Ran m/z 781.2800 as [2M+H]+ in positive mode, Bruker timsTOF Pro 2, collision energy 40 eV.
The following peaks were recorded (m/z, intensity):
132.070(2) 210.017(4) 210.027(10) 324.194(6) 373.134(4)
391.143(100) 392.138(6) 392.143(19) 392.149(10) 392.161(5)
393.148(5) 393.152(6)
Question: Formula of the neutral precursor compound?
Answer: C18H22N4O4S
Question: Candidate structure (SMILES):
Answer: Cn1cc(C2CN(S(=O)(=O)c3ccc4c(c3)CCC(=O)N4)CC2CO)cn1
